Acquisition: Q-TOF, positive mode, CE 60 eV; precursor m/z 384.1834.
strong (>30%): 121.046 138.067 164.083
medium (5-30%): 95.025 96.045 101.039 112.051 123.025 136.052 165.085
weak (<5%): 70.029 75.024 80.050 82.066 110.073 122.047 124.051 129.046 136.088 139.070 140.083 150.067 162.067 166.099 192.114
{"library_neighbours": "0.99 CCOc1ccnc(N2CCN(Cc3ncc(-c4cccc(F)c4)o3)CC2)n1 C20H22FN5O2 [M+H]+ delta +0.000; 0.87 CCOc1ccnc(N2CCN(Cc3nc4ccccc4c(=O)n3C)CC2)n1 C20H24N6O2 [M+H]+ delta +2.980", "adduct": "[M+H]+", "formula": "C20H22FN5O2", "smiles": "CCOc1ccnc(N2CCN(Cc3ncc(-c4ccccc4F)o3)CC2)n1", "name": "4-ethoxy-2-(4-{[5-(2-fluorophenyl)-1,3-oxazol-2-yl]methyl}piperazin-1-yl)pyrimidine"}
